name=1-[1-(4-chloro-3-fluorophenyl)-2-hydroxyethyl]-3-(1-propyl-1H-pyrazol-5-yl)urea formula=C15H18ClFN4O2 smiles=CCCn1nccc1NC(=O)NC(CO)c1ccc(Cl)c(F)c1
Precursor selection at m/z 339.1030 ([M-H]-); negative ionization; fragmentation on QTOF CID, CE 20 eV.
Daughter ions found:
[183.9981, 100];[124.0878, 48];[170.0177, 42];[321.0919, 30];[214.0073, 29];[309.0934, 20];[156.0031, 15];[82.0414, 7]
[195.9957, 5];[128.9892, 3];[128.9928, 2]
CCS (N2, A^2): 189.5
